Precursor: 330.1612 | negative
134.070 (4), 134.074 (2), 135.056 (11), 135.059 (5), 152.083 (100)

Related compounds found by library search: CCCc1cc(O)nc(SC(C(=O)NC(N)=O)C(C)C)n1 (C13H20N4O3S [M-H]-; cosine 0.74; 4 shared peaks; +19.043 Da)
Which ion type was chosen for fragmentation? [M-H]-
What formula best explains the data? C18H22FN3O2
Groups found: amide, benzene ring, pyrazole, aryl fluoride
Resolved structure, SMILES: Cn1nccc1CCC(=O)NCC1CCOC1c1ccc(F)cc1
Q: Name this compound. N-{[(2R,3S)-2-(4-fluorophenyl)oxolan-3-yl]methyl}-3-(1-methyl-1H-pyrazol-5-yl)propanamide
Instrument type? Bruker timsTOF Pro 2
Collision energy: 40 eV
Collision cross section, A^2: 181.7
